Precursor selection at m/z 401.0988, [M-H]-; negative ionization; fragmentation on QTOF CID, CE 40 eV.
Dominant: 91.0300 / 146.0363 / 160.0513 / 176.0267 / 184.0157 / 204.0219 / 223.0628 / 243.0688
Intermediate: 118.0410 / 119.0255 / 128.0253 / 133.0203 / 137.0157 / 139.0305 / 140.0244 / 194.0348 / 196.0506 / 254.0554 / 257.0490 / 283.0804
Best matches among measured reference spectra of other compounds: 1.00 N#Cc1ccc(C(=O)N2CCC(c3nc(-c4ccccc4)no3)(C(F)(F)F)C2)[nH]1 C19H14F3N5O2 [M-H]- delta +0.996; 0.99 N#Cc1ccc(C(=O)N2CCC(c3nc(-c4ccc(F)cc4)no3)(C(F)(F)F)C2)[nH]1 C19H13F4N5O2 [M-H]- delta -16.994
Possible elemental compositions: C13H23ClF4O7 (-1.9 ppm), C18H13F3N6O2 (+2.2 ppm), C16H23F4O3PS (+4.8 ppm), C14H24ClFN2O6S (+8.2 ppm); 206 CHNOPSFCl formulas within 10 ppm
Top-ranked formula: C18H13F3N6O2
Which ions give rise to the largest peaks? 254.0554 C11H7F3N3O-; 243.0688 C12H8FN4O-; 223.0628 C12H7N4O-; 196.0506 C11H6N3O-; 160.0513 C8H6N3O-; 146.0363 C7H4N3O-; 118.0410 C6H4N3-; 91.0300 C5H3N2-
Key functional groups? amide; nitrile; pyridine; pyrrolidine; trifluoromethyl
Deduced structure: N#Cc1ccc(C(=O)N2CCC(c3nc(-c4ccccn4)no3)(C(F)(F)F)C2)[nH]1
